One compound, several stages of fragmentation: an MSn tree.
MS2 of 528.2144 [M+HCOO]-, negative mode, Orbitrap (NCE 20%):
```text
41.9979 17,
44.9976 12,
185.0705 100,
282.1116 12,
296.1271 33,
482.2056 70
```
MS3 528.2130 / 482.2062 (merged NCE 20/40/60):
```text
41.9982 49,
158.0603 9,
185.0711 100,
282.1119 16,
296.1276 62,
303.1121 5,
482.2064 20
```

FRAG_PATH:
C30H30N3O6-, minus CH2O2 gives C29H28N3O4-
- MolecularFormula: C29H29N3O4
- Chemical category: Isoquinolines and derivatives / Isoquinolones and derivatives
- Candidate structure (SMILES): c1c(C2C(C(=O)NCCc3c[nH]c4ccccc34)c3ccccc3C(=O)N2C)ccc(OC)c1OC
